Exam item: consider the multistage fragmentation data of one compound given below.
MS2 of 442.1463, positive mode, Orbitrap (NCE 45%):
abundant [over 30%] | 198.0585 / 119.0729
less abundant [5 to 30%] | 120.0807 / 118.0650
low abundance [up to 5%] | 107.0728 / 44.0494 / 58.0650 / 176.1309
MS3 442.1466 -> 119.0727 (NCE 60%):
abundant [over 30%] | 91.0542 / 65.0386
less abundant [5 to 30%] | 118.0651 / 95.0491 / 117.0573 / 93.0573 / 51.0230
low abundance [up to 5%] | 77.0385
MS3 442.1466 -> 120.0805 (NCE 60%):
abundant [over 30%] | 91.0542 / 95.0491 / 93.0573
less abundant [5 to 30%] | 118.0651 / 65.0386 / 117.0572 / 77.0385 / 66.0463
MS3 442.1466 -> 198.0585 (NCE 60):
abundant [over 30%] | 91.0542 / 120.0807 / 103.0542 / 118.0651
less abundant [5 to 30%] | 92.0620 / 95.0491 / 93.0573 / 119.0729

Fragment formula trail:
C19H28N3O5S2+ -(C11H19N2O5S2)-> C8H9N+
C19H28N3O5S2+ -(C11H18N2O5S2)-> C8H10N+
C19H28N3O5S2+ -(C10H16N2O3S)-> C9H12NO2S+
1. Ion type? [M+H]+
2. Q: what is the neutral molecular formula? C19H27N3O5S2
3. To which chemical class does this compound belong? Sulfanilides
4. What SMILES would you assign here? CN(CCOc1ccc(NS(C)(=O)=O)cc1)CCc1ccc(NS(C)(=O)=O)cc1
5. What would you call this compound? Dofetilide
